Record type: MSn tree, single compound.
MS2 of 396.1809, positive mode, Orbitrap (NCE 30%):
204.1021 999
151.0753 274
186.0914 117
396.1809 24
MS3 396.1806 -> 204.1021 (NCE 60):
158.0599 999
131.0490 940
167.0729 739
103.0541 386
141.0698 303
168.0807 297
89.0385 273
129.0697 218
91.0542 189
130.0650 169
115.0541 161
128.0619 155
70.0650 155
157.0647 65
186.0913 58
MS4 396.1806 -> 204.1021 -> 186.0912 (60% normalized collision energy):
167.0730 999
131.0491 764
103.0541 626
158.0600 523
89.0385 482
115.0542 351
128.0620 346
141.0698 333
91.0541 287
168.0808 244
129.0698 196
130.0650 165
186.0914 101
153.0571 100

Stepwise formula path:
C23H26NO5+ -(C11H12O3)-> C12H14NO2+ -(H2O)-> C12H12NO+
Q: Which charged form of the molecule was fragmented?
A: [M+H]+
Q: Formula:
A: C23H25NO5
Q: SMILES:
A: COc1ccc(CCC(=O)N2CCCC3(C2)OC(=O)c2ccccc23)c(OC)c1
